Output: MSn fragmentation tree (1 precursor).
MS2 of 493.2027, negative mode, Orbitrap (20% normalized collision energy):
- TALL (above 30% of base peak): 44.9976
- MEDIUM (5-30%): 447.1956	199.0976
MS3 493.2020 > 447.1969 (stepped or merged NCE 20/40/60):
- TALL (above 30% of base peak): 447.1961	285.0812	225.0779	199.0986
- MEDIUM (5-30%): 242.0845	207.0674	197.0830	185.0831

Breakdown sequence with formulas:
C25H29N6O3S- -(CH2O2)-> C24H27N6OS-
What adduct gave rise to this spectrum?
[M+HCOO]-
What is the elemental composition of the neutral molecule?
C24H28N6OS
What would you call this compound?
1-(4-PHENYLPIPERAZIN-1-YL)-2-{2-[2-(THIOMORPHOLIN-4-YL)PYRIDIN-4-YL]-1H-IMIDAZOL-1-YL}ETHAN-1-ONE
Predicted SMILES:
O=C(Cn1ccnc1-c1ccnc(N2CCSCC2)c1)N1CCN(c2ccccc2)CC1
